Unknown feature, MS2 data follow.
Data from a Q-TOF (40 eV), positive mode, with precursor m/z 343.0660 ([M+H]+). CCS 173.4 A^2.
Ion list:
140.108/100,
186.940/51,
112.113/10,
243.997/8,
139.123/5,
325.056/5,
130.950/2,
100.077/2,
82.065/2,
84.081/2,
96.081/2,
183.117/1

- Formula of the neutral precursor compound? C14H19BrN2O3
- Enter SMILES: Cc1cc(C(=O)NCC(C)N2CCCCC2=O)oc1Br
- Name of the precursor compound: 5-bromo-4-methyl-N-[2-(2-oxopiperidin-1-yl)propyl]furan-2-carboxamide
